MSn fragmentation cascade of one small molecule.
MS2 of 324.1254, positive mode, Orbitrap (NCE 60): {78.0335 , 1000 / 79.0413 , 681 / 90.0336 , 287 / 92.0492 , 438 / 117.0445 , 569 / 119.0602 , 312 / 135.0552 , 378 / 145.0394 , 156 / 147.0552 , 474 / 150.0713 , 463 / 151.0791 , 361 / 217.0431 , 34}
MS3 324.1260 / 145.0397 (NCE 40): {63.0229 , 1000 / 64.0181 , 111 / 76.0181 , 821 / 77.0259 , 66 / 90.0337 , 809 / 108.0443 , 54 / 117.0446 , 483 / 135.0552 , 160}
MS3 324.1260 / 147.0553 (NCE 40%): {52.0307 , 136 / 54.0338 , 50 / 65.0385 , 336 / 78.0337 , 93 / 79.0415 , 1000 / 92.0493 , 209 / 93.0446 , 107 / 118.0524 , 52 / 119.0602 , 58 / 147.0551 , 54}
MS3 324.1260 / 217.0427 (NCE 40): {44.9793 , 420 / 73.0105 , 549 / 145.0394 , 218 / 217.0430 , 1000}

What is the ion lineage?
C17H15FN5O+, minus C9H10FN3 gives C8H5N2O+
C17H15FN5O+, minus C9H8FN3 gives C8H7N2O+
{"adduct": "[M+H]+", "formula": "C17H14FN5O", "smiles": "O=C(c1cncc(-n2ccnn2)c1)N1CCCc2ccc(F)cc21", "name": "7-fluoro-1-[5-(1H-1,2,3-triazol-1-yl)pyridine-3-carbonyl]-1,2,3,4-tetrahydroquinoline"}
